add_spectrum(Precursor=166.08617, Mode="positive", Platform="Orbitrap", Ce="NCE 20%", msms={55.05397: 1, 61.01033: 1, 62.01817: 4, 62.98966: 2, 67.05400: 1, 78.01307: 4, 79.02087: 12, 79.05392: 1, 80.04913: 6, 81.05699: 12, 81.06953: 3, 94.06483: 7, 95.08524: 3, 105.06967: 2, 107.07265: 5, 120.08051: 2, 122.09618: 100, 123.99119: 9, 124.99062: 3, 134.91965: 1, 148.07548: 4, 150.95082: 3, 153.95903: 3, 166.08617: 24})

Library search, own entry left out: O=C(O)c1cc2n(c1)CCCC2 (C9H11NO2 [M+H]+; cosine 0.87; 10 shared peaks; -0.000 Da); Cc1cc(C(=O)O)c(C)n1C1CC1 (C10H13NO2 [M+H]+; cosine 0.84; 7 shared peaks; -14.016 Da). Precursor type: [M+H]+. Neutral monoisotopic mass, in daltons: 165.0790. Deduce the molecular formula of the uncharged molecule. C9H11NO2. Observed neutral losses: CO2 (carbon dioxide) to 122.09618. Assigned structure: Cc1c(C(=O)O)ccn1C1CC1.
